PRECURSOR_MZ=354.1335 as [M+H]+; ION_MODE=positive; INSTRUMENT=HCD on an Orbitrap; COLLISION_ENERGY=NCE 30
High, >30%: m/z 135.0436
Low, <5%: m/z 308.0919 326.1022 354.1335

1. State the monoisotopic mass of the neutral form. 353.1263
2. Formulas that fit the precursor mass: C20H19NO5 (-0.3 ppm), C13H24F5NS2 (-2.3 ppm), C21H20FNOS (+3.6 ppm), C9H22ClF2N5O5 (-4.3 ppm), C11H24ClF3N3O2P (+4.4 ppm); 38 CHNOPSFCl formulas within 5 ppm
3. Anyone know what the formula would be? C20H19NO5
4. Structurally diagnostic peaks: 135.0436 = methylenedioxybenzyl or methoxybenzoyl
5. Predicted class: Organoheterocyclic compounds > Benzofurans
6. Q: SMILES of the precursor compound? N(C(=O)c1ccccc1OC)c1ccc2c(C)c(C(=O)OCC)oc2c1
